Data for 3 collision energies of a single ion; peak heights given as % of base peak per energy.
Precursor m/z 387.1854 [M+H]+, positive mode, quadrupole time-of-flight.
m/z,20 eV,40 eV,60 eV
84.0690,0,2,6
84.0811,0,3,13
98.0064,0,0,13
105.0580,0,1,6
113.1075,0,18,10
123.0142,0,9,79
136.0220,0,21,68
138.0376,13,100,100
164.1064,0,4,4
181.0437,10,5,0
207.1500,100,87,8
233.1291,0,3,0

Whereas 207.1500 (C12H19N2O+) is the most intense fragment under gentle conditions, 138.0376 (C7H8NS+) prevails under harsh ones.
FRAGMENTS: 207.1500 C12H19N2O+; 181.0437 C8H9N2OS+; 138.0376 C7H8NS+; 136.0220 C7H6NS+; 123.0142 C6H5NS+; 113.1075 C6H13N2+; 98.0064 C4H4NS+; 84.0811 C5H10N+
FORMULA: C20H26N4O2S
SMILES: O=C(NC(c1nccs1)C1CC1)N1CCN(CCOc2ccccc2)CC1
